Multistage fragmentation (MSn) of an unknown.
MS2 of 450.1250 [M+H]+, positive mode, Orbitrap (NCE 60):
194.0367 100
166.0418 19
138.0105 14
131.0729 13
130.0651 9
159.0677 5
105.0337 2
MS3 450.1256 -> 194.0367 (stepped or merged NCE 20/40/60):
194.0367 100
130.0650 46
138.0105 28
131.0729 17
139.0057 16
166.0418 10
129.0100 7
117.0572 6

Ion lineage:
C21H25ClN3O4S+ -(C11H16N2O3S)-> C10H9ClNO+
1. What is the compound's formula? C21H24ClN3O4S
2. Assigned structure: CCN(CC)S(=O)(=O)c1ccc(C(=O)NC2CC(=O)N(c3ccc(Cl)cc3)C2)cc1
